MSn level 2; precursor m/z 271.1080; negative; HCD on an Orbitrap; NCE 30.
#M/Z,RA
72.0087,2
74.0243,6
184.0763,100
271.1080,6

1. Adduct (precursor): [M-H]-
2. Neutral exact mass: 272.1161
3. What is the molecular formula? C15H16N2O3
4. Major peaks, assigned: 184.0763 C12H10NO-, 74.0243 C2H4NO2-
5. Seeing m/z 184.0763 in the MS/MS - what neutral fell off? C3H5NO2
6. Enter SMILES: C(=O)(O)C(N)CNc1ccc2cc(C(C)=O)ccc2c1
7. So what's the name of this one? L-ANAP
